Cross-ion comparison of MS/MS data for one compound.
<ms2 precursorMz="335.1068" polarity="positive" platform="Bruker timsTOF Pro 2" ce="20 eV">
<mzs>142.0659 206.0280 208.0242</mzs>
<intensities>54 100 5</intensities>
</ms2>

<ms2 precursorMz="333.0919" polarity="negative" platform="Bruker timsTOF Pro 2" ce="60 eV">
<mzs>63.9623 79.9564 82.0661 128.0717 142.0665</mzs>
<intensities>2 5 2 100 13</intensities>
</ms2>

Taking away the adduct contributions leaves 334.0995 from 335.1068 as [M+H]+; 334.0992 from 333.0919 as [M-H]-.
Formula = C16H18N2O4S
Fragments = from the [M+H]+ precursor, 206.0280 C10H8NO2S+; 142.0659 C10H8N+
Name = 2-methyl-1-[(quinolin-8-yl)methanesulfonyl]pyrrolidine-2-carboxylic acid
Smiles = CC1(C(=O)O)CCCN1S(=O)(=O)Cc1cccc2cccnc12
